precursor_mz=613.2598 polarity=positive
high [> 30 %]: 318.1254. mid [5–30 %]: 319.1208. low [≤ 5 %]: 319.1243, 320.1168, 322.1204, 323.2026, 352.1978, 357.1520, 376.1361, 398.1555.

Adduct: [2M+Na]+
Formula: C14H21N3O2S
Instrument: Bruker timsTOF Pro 2
Collision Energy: 20 eV
Ccs: 255.1
